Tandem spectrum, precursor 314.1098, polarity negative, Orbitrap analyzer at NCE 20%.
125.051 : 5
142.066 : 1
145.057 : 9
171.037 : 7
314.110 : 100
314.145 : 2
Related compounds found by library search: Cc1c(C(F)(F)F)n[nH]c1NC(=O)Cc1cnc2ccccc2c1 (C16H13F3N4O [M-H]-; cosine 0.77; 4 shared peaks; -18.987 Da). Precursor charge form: [M-H]-. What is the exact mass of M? 315.1183. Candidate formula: C17H15F2N3O. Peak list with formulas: 145.057 C6H7F2N2-, 125.051 C6H6FN2-. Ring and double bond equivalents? 11. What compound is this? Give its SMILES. Cc1cc(C(F)F)nn1CC(=O)Nc1cccc2ccccc12. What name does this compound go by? 2-[3-(difluoromethyl)-5-methyl-1H-pyrazol-1-yl]-N-(1-naphthyl)acetamide.
